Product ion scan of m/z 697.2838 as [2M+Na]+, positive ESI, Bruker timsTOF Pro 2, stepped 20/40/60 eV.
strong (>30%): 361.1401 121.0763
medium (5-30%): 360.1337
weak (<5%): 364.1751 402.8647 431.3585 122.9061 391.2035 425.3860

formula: C16H23N3O3S
fragments: 121.0763 C7H9N2+
rdbe: 7
smiles: O=C(NC1CCS(=O)(=O)C1)c1ccc(N2CCCCCC2)nc1
